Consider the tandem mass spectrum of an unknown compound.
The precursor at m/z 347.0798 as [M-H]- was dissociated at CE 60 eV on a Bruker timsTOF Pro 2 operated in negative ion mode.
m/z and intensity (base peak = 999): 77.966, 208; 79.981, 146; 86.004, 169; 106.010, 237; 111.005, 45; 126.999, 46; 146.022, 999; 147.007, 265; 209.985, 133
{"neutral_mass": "348.0868", "formula": "C13H15F3N4O2S", "smiles": "Cc1nnc(C(NS(=O)(=O)c2cc(F)c(F)c(F)c2)C(C)C)[nH]1"}
